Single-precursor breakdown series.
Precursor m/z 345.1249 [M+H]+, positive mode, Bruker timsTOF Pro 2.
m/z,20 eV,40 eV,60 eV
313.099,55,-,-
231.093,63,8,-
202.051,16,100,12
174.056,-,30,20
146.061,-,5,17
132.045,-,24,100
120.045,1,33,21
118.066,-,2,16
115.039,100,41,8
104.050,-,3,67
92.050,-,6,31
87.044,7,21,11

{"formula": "C18H17FN2O4", "smiles": "COC(=O)CCC(=O)Nc1cccc(C(=O)Nc2cccc(F)c2)c1"}
